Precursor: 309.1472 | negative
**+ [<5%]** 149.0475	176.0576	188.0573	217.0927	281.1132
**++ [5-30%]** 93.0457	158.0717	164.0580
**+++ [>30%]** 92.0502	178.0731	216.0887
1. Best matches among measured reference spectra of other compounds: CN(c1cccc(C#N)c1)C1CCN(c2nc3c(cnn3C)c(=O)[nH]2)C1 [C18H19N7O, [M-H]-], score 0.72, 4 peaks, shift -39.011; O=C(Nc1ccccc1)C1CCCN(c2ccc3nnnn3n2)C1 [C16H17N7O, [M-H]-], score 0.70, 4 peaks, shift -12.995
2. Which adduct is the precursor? [M-H]-
3. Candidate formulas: C18H21F3O (+0.1 ppm), C16H18N6O (+0.9 ppm), C13H27FN2OS2 (-1.3 ppm), C15H31ClS2 (-3.5 ppm), C10H23ClN6O3 (+7.9 ppm); 30 CHNOPSFCl formulas within 10 ppm
4. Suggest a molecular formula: C16H18N6O
5. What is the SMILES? Cn1ncc2c(=O)[nH]c(N3CCC(Nc4ccccc4)C3)nc21
6. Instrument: Bruker timsTOF Pro 2
7. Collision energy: 40 eV
8. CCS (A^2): 178.7
